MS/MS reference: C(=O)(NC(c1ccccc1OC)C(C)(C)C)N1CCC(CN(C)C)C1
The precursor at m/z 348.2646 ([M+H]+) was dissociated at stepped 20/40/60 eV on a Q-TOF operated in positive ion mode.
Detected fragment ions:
77.039 | 44,
79.055 | 49,
84.081 | 112,
91.055 | 571,
93.070 | 79,
103.055 | 41,
105.070 | 179,
120.058 | 29,
121.065 | 999,
129.139 | 98,
135.081 | 708,
155.119 | 175,
172.145 | 312,
177.128 | 847,
348.266 | 515
CCS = 182.3
